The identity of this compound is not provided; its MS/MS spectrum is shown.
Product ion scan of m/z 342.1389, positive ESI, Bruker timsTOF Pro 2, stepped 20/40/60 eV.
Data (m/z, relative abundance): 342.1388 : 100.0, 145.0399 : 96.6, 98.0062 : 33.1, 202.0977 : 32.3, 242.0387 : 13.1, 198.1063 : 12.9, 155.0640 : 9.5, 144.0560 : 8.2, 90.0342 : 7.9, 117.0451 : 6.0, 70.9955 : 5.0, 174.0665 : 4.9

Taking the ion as [M+H]+, the neutral mass is 342.1389 - 1.0073 = 341.1316 Da.
Filtering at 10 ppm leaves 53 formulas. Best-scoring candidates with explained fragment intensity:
C14H20FN5O2S -1.6 ppm, 94%
C17H19N5OS +1.7 ppm, 100%
C15H24N3O2PS -3.1 ppm, 94%
The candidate C17H19N5OS wins on explained fragment intensity; error +1.7 ppm, RDBE 11.
Fragment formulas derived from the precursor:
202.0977 C11H12N3O+, loss of C6H8N2S
198.1063 C9H16N3S+, loss of C8H4N2O
155.0640 C7H11N2S+, loss of C10H9N3O
145.0399 C8H5N2O+, loss of C9H15N3S
144.0560 C8H6N3+, loss of C9H14N2OS
117.0451 C7H5N2+, loss of C10H15N3OS
98.0062 C4H4NS+, loss of C13H16N4O
Interpreted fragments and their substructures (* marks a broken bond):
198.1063 *N1CCCN(Cc2cscn2)CC1
145.0399 *C(=O)c1n[nH]c2ccccc12
117.0451 *c1n[nH]c2ccccc12
98.0062 *Cc1cscn1
Structure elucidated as O=C(c1n[nH]c2ccccc12)N1CCCN(Cc2cscn2)CC1; its formula is C17H19N5OS.
